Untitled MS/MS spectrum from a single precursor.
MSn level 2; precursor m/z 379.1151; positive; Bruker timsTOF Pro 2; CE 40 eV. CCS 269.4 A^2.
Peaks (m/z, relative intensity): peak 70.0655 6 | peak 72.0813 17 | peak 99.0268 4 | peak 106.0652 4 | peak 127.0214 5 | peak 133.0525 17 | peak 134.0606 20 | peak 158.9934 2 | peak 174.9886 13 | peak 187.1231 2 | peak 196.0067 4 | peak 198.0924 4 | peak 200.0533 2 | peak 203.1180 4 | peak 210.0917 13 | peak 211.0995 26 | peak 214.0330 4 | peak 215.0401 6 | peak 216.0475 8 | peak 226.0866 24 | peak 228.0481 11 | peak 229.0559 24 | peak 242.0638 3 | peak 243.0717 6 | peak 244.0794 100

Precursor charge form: [M+H]+. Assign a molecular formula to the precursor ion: C18H23N2O3S2+. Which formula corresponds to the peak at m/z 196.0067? C8H6NO3S+. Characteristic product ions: 70.0655 = pyrrolinium (proline/pyrrolidine immonium). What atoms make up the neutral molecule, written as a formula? C18H22N2O3S2. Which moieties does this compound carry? amide, aniline nitrogen, sulfonamide, benzene ring, pyrrolidine, thiophene. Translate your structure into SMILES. C1CCN(C(=O)c2c(C)cccc2NS(=O)(=O)c2ccc(CC)s2)C1. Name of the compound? 5-ethyl-N-[3-methyl-2-(pyrrolidine-1-carbonyl)phenyl]thiophene-2-sulfonamide.
